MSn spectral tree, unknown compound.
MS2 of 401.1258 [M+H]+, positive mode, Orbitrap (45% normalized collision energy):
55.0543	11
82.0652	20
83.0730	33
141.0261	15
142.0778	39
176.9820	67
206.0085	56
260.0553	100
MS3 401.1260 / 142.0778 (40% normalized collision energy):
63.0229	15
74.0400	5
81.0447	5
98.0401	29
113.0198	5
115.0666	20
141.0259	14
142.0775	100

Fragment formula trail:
C17H20F3N4O2S+, minus C11H11F2NO2S gives C6H9FN3+
Formula: C17H19F3N4O2S
Smiles: Cc1ncnc(N(C)C2CCCN(S(=O)(=O)c3cc(F)cc(F)c3)C2)c1F
